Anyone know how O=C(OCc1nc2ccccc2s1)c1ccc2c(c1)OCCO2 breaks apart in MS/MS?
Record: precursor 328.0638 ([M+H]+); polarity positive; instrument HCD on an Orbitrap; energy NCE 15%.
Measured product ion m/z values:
strong (>30%): 163.0390
medium (5-30%): 148.0216 310.0538 328.0640
